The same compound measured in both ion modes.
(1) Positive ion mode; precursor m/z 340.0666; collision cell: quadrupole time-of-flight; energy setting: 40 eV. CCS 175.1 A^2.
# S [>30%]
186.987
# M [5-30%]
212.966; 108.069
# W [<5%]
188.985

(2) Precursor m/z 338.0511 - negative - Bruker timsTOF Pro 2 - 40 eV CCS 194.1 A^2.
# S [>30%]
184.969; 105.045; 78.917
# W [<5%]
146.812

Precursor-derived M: 339.0593 from 340.0666 as [M+H]+, 339.0584 from 338.0511 as [M-H]-.
{"formula": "C14H18BrN3O2", "fragments": "from the [M+H]+ precursor, 212.966 C7H6BrN2O+; 186.987 C6H8BrN2+; 108.069 C6H8N2+", "smiles": "Cc1nccc(NC(=O)NC2CCOC2C2CC2)c1Br"}
